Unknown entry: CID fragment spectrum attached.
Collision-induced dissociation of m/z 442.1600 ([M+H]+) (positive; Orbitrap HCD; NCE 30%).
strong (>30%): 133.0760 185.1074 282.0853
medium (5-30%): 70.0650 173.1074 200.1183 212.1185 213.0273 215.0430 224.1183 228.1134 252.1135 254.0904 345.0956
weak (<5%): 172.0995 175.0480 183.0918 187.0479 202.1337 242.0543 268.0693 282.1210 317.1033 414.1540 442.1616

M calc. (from [M+H]+): 442.1600 - 1.0073 = 441.1527 Da
Mass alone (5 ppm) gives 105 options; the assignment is C21H18F3N7O, error +0.5 ppm, RDBE 15.
MS2 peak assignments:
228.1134 C13H14N3O+, loss of C8H5F3N4
212.1185 C13H14N3+, loss of C8H5F3N4O
200.1183 C12H14N3+, loss of C9H5F3N4O
185.1074 C12H13N2+, loss of C9H6F3N5O
183.0918 C12H11N2+, loss of C9H8F3N5O
173.1074 C11H13N2+, loss of C10H6F3N5O
133.0760 C8H9N2+, loss of C13H10F3N5O
70.0650 C4H8N+, loss of C17H11F3N6O; pyrrolinium (proline/pyrrolidine immonium)
Fragmentation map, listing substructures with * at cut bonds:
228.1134 *C(=O)N1CCCC1c1nc2ccc(C)cc2[nH]1
200.1183 *N1CCCC1c1nc2ccc(C)cc2[nH]1
185.1074 *CCCC(*)c1nc2ccc(C)cc2[nH]1
183.0918 *CCCC(*)c1nc2ccc(C)cc2[nH]1
Hence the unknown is Cc1ccc2nc(C3CCCN3C(=O)c3cn(-c4ccc(C(F)(F)F)cn4)nn3)[nH]c2c1, corresponding to C21H18F3N7O.
